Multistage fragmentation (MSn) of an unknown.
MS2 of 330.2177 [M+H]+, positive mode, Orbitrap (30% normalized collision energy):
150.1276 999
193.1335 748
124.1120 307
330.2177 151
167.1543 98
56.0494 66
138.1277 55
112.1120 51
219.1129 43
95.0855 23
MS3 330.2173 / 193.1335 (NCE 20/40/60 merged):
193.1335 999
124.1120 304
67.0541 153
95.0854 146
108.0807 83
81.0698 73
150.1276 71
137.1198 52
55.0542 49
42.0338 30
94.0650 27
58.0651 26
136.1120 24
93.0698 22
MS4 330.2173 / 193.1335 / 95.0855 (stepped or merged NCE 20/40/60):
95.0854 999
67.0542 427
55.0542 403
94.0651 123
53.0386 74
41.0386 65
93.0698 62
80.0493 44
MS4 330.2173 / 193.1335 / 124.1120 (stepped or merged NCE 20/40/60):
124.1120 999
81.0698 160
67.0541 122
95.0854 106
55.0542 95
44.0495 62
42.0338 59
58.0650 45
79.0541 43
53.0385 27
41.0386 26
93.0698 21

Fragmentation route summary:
C19H28N3O2+, minus C8H11NO gives C11H17N2O+, minus C4H6N2O gives C7H11+
C19H28N3O2+, minus C8H11NO gives C11H17N2O+, minus C3H3NO gives C8H14N+
- Which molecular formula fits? C19H27N3O2
- Resolved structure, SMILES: CCOc1ccc(NC(=O)N2CC(N3CC4CCCC4C3)C2)cc1
